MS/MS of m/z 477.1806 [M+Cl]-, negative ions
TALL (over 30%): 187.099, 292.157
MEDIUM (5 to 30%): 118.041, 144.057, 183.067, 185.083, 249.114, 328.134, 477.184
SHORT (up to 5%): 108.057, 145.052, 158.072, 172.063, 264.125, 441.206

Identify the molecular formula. C25H26N6O2. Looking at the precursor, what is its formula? C25H26ClN6O2-. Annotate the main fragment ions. 292.157 C17H18N5-; 249.114 C15H13N4-; 187.099 C10H11N4-. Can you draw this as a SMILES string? N1c2cccnc2N=C(NCc2ccccc2)C12CCN(C(=O)Nc1ccc(OC)cc1)C2. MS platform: Orbitrap ID-X, MSn scans merged into one pseudo-MS2. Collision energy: NCE 15/20/40/60 merged.
